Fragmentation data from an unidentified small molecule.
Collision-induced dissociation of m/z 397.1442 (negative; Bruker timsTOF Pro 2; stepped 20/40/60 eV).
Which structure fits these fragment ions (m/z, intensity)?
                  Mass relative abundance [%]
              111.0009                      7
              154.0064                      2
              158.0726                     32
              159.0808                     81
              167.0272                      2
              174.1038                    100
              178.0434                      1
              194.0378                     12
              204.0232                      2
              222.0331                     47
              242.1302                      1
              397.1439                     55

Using [M-H]-, the arithmetic 397.1442 + 1.0073 gives 398.1515 Da for M.
formula_candidates=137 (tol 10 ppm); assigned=C21H23ClN4O2; error=+1.3 ppm; rdbe=12
Proposed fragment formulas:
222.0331 C11H9ClNO2-, loss of C10H13N3
194.0378 C10H9ClNO-, loss of C11H13N3O
174.1038 C10H12N3-, loss of C11H10ClNO2
158.0726 C9H8N3-, loss of C12H14ClNO2
111.0009 C6H4Cl-, loss of C15H18N4O2
Bond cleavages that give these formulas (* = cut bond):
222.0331 *C(=O)CCCNC(=O)c1ccc(Cl)cc1
194.0378 *CCCNC(=O)c1ccc(Cl)cc1
174.1038 *Nc1cc(C)c(N(C)C)cc1C#N
111.0009 *c1ccc(Cl)cc1
Assigned: 4-[(4-chlorophenyl)formamido]-N-[2-cyano-4-(dimethylamino)-5-methylphenyl]butanamide / C21H23ClN4O2 / Cc1cc(NC(=O)CCCNC(=O)c2ccc(Cl)cc2)c(C#N)cc1N(C)C
